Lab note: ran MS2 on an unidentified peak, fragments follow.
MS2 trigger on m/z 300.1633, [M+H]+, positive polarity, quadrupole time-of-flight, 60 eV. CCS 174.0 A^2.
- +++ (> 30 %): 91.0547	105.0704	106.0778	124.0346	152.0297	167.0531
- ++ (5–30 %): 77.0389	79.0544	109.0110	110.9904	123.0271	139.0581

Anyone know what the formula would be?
C15H25NO3S
State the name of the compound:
5-tert-butyl-N-[3-hydroxy-2-(hydroxymethyl)-2-methylpropyl]-N-methylthiophene-2-carboxamide
Write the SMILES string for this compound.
CN(CC(C)(CO)CO)C(=O)c1ccc(C(C)(C)C)s1
